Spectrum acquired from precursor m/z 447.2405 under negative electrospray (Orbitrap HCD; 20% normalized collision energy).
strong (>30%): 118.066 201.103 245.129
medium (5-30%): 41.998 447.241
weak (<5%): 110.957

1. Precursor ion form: [M-H]-
2. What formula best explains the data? C26H32N4O3
3. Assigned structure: CC(NC(=O)N1CC(c2ccccc2)C2COCCC21)c1ccc(NC(=O)NC2CC2)cc1
